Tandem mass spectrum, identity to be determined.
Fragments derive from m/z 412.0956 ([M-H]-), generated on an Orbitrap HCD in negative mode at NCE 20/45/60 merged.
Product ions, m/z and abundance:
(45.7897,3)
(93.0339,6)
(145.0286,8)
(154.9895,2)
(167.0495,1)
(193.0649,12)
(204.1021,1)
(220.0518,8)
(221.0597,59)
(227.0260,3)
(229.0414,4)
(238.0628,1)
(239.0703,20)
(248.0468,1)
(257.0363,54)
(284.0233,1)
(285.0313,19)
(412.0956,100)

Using [M-H]-, the arithmetic 412.0956 + 1.0073 gives 413.1029 Da for M.
5 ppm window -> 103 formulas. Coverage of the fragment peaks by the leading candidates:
C21H20NO6P +0.1 ppm, 99%
C13H16FN9O4S -0.3 ppm, 99%
C22H20ClNO5 -0.3 ppm, 99%
C11H18F2N7O6P +1.1 ppm, 99%
C20H16FN3O6 +1.4 ppm, 99%
On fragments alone C22H20ClNO5 and C21H20NO6P are a draw. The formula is C22H20ClNO5 (-0.3 ppm, RDBE 13).
Fragment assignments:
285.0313 C16H10ClO3-, loss of C6H9NO2
257.0363 C15H10ClO2-, loss of C7H9NO3
229.0414 C14H10ClO-, loss of C8H9NO4
220.0518 C12H11ClNO-, loss of C10H8O4
193.0649 C14H9O-, loss of C8H10ClNO4
145.0286 C9H5O2-, loss of C13H14ClNO3
93.0339 C6H5O-, loss of C16H14ClNO4
Product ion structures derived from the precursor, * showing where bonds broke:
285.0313 *C(=O)C(=C(O)c1ccc(Cl)cc1)C(*)c1ccc(O)cc1
257.0363 *C(=C(O)c1ccc(Cl)cc1)C(*)c1ccc(O)cc1
93.0339 *c1ccc(O)cc1
This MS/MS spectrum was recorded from O=C1C(=O)N(CC2CCCO2)C(c2ccc(O)cc2)C1=C(O)c1ccc(Cl)cc1, which has the formula C22H20ClNO5.
